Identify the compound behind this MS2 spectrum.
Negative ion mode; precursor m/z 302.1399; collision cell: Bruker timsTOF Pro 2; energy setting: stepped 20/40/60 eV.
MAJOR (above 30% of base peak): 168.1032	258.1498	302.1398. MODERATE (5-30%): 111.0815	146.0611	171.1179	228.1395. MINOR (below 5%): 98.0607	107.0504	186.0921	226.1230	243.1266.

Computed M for [M-H]-: 302.1399 + 1.0073 = 303.1472
The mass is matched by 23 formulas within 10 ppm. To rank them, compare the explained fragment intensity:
C17H21NO4 +0.4 ppm, 98%
C8H23FN5O4P 0.0 ppm, 95%
C9H23ClFN5O3 -0.6 ppm, 54%
We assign C17H21NO4, which fits the MS/MS peaks best (+0.4 ppm; RDBE = 8).
Proposed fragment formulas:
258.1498 C16H20NO2-, loss of carbon dioxide (CO2)
228.1395 C15H18NO-, loss of C2H2O3
168.1032 C9H14NO2-, loss of C8H6O2
146.0611 C9H8NO-, loss of C8H12O3
111.0815 C7H11O-, loss of C10H9NO3
107.0504 C7H7O-, loss of C10H13NO3
Bond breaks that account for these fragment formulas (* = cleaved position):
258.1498 *c1ccc(CN(C)C(=O)C2CCOC2C(=C)C)cc1
168.1032 *N(C)C(=O)C1CCOC1C(=C)C
111.0815 *C1CCOC1C(=C)C
107.0504 *C(=O)c1ccc(*)cc1
What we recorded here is rac-4-({N-methyl-1-[(2R,3S)-2-(prop-1-en-2-yl)oxolan-3-yl]formamido}methyl)benzoic acid, with formula C17H21NO4 and SMILES C=C(C)C1OCCC1C(=O)N(C)Cc1ccc(C(=O)O)cc1.
